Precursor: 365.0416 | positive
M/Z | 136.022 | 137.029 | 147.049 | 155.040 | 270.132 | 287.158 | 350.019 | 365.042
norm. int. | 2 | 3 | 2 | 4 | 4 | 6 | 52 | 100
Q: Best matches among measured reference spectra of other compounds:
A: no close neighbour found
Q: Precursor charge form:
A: [M+H]+
Q: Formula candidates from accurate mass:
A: C12H17F4O2PS2 (-0.1 ppm), C16H13FN2O3S2 (-2.3 ppm), C10H12F4N2O6S (-2.5 ppm), C9H15Cl2FN4O6 (-2.6 ppm), C10H18ClFN2O5S2 (+3.7 ppm); 89 CHNOPSFCl formulas within 5 ppm
Q: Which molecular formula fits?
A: C16H13FN2O3S2
Q: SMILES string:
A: C[S+]([O-])c1cccc(NS(=O)(=O)c2ccc(F)c3ncccc23)c1
Q: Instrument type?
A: Orbitrap ID-X
Q: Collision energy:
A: NCE 20
